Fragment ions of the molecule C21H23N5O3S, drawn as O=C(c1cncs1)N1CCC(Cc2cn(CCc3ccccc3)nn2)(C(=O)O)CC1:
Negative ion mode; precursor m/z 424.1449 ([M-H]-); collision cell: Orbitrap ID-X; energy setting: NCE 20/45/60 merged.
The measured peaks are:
(83.9909, 999) <C3H2NS->
(424.1449, 941) <C21H22N5O3S->
(56.9800, 296)
(91.0549, 153) <C7H7->
(191.0936, 64) <C9H11N4O->
(41.9981, 32) <CNO->
